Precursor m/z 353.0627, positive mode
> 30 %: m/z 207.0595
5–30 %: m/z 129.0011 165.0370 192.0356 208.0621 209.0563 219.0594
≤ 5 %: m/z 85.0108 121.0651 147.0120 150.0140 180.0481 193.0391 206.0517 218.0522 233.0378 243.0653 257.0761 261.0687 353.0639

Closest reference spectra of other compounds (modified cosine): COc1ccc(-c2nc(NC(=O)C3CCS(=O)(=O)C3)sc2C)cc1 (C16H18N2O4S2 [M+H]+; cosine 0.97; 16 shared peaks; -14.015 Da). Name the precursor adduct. [M+H]+. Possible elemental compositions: C11H13FN2O10 (0.0 ppm), C15H16N2O4S2 (+0.8 ppm), C14H12F4O6 (-4.5 ppm); 138 CHNOPSFCl formulas within 10 ppm. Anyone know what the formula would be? C15H16N2O4S2. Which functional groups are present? amide; sulfone; methoxy; benzene ring; thiazole. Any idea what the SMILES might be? c1(-c2csc(NC(=O)C3CCS(=O)(=O)C3)n2)ccc(OC)cc1. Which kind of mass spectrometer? Bruker timsTOF Pro 2. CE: 40 eV. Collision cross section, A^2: 182.0.
